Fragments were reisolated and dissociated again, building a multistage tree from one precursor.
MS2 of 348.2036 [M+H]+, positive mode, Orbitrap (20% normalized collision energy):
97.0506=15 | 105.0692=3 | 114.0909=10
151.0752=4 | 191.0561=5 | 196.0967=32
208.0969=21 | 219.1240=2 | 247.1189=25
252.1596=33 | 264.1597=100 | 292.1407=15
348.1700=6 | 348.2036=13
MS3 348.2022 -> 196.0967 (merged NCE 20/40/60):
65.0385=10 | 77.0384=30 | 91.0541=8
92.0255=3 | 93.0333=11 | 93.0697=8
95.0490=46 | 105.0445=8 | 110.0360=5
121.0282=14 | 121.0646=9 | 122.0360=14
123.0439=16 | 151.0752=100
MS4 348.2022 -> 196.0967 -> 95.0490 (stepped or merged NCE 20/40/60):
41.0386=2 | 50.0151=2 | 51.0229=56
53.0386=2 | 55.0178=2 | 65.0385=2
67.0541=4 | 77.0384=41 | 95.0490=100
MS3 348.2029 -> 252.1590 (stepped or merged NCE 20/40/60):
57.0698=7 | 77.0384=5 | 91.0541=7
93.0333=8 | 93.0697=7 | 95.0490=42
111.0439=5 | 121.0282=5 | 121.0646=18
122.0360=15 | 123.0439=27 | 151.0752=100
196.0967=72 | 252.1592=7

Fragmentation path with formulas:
C17H26N5O3+ -(C7H12N4)-> C10H14NO3+ -(C4H7NO2)-> C6H7O+
C17H26N5O3+ -(C3H4N4)-> C14H22NO3+
{"formula": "C17H25N5O3", "smiles": "C(=O)(COc1ccc(CNc2ncn[nH]2)cc1OCC)NC(C)(C)C"}
